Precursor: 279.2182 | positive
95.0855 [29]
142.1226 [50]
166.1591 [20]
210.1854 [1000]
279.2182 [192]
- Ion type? [M+H]+
- What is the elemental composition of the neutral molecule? C15H26N4O
- Candidate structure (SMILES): CC(C)(C(C)NC1CCOC2(CCC2)C1)n1cncn1
- Which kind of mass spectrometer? Orbitrap ID-X
- Collision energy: 20% (normalized)
